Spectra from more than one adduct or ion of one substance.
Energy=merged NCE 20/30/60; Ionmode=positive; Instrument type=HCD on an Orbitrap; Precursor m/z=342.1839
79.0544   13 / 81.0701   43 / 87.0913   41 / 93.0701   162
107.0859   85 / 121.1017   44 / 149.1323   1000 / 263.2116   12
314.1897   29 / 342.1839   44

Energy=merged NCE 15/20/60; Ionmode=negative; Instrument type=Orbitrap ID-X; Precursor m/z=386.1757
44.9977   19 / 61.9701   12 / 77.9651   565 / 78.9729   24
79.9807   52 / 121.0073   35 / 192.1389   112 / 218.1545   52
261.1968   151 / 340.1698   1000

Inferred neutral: 341.1766 from 342.1839 as [M+H]+; 341.1775 from 386.1757 as [M+HCOO]-
Q: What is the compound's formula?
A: C16H27N3O3S
Q: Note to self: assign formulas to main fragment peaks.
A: from the [M+HCOO]- precursor, 340.1698 C16H26N3O3S-; 261.1968 C16H25N2O-; 192.1389 C12H18NO-; 79.9807 H2NO2S-; 77.9651 NO2S-
Q: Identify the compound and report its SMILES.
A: CC12CC3CC(C1)CC(C(=O)N1CCN(S(N)(=O)=O)CC1)(C3)C2
Q: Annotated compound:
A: 4-(3-methyladamantane-1-carbonyl)piperazine-1-sulfonamide
